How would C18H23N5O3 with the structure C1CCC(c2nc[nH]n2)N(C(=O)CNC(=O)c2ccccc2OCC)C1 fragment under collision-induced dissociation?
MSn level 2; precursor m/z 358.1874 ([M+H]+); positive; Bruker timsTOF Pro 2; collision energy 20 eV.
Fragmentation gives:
84.081;4[C5H10N+] 149.060;21[C9H9O2+] 153.114;100[C7H13N4+] 178.087;4[C10H12NO2+] 206.082;32[C11H12NO3+]
CCS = 185.2
